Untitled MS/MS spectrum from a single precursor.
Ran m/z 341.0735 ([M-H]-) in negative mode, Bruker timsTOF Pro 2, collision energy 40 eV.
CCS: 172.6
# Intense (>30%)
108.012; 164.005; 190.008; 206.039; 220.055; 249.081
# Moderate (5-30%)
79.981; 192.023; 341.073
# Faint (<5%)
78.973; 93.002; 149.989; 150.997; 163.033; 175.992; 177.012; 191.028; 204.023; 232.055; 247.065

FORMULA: C13H18N4O3S2
SMILES: CCS(=O)(=O)N1CCN(Cc2nc3ccsc3c(=O)[nH]2)CC1
NAME: 2-{[4-(ethanesulfonyl)piperazin-1-yl]methyl}-3H,4H-thieno[3,2-d]pyrimidin-4-one
